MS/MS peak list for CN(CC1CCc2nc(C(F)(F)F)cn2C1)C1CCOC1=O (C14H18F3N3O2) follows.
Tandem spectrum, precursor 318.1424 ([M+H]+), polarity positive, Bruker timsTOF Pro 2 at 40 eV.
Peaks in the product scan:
72.081 4 C4H10N+
100.040 7 C4H6NO2+
100.076 16 C5H10NO+
128.071 100 C6H10NO2+
183.074 2
203.079 6 C9H10F3N2+
205.096 2 C9H12F3N2+
318.143 9 C14H19F3N3O2+
